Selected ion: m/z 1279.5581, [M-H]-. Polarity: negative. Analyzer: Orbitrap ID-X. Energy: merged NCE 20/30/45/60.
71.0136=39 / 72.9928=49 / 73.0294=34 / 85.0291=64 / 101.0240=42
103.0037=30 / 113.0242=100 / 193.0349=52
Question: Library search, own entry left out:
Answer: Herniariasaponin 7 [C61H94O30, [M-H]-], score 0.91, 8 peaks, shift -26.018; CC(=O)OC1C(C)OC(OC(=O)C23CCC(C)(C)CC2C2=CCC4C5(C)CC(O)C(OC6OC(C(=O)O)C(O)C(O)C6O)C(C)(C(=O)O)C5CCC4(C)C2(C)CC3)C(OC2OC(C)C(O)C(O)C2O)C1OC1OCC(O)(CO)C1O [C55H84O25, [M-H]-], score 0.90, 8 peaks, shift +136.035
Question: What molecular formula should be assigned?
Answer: C59H92O30
Question: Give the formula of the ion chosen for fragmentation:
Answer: C59H91O30-
Question: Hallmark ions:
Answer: 113.0242 = hexuronic-acid or hexose ring fragment
Question: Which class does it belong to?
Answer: Lipids and lipid-like molecules > Prenol lipids > Terpene glycosides
Question: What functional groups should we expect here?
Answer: carboxylic acid; ester; alcohol; glycoside
Question: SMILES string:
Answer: CC1OC(OC(=O)C23CCC4(C)C(=CCC5C6(C)CC(O)C(OC7OC(C(=O)O)C(O)C(O)C7O)C(C)(C(=O)O)C6CCC54C)C2CC(C)(C)CC3O)C(OC2OC(C)C(O)C(OC3OCC(O)(CO)C3OC3OC(CO)C(O)C(O)C3O)C2O)C(O)C1O
